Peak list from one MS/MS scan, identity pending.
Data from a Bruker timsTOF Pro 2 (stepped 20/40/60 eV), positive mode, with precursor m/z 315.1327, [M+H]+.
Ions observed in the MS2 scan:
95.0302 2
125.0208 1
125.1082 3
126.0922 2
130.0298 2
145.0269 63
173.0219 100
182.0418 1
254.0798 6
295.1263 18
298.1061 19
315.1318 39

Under [M+H]+, neutral M equals 315.1327 - 1.0073 = 314.1254 Da.
48 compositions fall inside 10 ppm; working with C15H17F3N2O2 (+3.9 ppm; RDBE 7).
The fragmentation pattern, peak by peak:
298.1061 C15H15F3NO2+, loss of ammonia (H3N)
295.1263 C15H17F2N2O2+, loss of hydrogen fluoride (FH)
254.0798 C13H11F3NO+, loss of C2H7NO
173.0219 C8H4F3O+, loss of C7H14N2O
145.0269 C7H4F3+, loss of C8H14N2O2
Identification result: 2-{1-[2-(trifluoromethyl)benzoyl]piperidin-4-yl}acetamide (C15H17F3N2O2) with SMILES NC(=O)CC1CCN(C(=O)c2ccccc2C(F)(F)F)CC1.
